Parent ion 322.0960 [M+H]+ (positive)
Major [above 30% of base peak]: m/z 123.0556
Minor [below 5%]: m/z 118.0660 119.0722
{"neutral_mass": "321.0880", "formula": "C15H16ClN3O3", "fragments": "123.0556 C6H7N2O+", "smiles": "Cc1cc(C(=O)NC(Cc2cccc(Cl)c2)C(=O)O)nn1C", "name": "3-(3-chlorophenyl)-2-[(1,5-dimethyl-1H-pyrazol-3-yl)formamido]propanoic acid", "instrument": "Bruker timsTOF Pro 2", "collision_energy": "60 eV", "ccs": "170.9"}
